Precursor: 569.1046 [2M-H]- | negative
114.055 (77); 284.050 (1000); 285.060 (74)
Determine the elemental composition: C13H13ClFNO3. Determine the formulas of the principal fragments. 284.050 C13H12ClFNO3-, 114.055 C5H8NO2-. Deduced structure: O=C(Cc1ccc(F)cc1Cl)NC1CC(C(=O)O)C1. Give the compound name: (1s,3s)-3-[2-(2-chloro-4-fluorophenyl)acetamido]cyclobutane-1-carboxylic acid. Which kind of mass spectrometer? Bruker timsTOF Pro 2. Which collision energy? 20 eV. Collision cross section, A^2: 228.8.
